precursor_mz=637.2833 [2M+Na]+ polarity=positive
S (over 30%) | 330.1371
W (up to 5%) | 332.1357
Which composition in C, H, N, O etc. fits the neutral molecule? C14H21N5OS. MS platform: Bruker timsTOF Pro 2. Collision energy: stepped 20/40/60 eV. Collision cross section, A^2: 262.9.
